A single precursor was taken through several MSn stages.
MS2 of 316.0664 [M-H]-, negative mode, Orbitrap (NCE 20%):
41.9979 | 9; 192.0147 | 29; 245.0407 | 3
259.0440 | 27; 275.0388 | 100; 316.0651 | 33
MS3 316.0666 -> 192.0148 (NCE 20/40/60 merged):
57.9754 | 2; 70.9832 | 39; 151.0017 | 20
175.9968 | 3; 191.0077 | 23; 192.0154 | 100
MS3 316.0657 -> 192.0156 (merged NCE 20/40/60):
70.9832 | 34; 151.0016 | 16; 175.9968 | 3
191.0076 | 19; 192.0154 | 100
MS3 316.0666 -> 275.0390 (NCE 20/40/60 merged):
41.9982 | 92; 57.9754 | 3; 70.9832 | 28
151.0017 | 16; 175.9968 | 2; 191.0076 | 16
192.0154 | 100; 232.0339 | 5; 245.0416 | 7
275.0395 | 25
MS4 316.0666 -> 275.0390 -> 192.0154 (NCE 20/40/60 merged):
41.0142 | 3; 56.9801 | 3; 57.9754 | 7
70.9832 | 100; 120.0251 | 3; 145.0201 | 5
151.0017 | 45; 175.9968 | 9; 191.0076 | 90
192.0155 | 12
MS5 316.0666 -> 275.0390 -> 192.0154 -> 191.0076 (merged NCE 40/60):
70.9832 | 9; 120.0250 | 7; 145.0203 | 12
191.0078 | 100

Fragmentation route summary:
C14H11FN5OS- -(C5H6N3O)-> C9H5FN2S-
C14H11FN5OS- -(C5H6N3O)-> C9H5FN2S-
C14H11FN5OS- -(C2H3N)-> C12H8FN4OS- -(C3H3N2O)-> C9H5FN2S- -(H)-> C9H4FN2S-
Proposed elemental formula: C14H12FN5OS
SMILES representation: CC(=NNc1nc(-c2ccc(F)cc2)cs1)c1nonc1C
